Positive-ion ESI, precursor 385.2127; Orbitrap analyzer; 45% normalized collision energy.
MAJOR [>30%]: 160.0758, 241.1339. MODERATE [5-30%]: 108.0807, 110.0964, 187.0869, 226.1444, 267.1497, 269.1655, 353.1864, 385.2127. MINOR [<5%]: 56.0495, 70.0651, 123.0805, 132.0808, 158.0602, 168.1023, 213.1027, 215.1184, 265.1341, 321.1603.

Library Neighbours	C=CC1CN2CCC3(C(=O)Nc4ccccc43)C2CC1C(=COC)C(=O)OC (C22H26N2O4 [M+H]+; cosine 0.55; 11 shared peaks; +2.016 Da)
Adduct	[M+H]+
Neutral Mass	384.2049
Formula	C22H28N2O4
Class	Organoheterocyclic compounds > Indolizidines
Smiles	CCC1CN2CCC3(C(=O)Nc4ccccc43)C2CC1C(=COC)C(=O)OC
Main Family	Rubiaceae
